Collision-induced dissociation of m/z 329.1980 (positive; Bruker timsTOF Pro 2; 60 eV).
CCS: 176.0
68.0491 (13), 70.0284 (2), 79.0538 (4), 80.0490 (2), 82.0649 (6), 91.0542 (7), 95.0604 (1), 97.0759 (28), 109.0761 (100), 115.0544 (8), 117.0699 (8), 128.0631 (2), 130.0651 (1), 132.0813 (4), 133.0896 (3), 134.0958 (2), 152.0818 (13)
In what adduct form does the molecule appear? [M+H]+. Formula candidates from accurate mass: C15H25FN4O3 (-1.1 ppm), C18H24N4O2 (+2.4 ppm), C12H26F2N4O4 (-4.5 ppm), C13H25ClN8 (+5.0 ppm), C14H30ClFN2O3 (-6.6 ppm); 30 CHNOPSFCl formulas within 10 ppm. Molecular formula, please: C18H24N4O2. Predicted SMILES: Cc1n[nH]c(C)c1CNC(=O)N1CCOC(C)(c2ccccc2)C1.
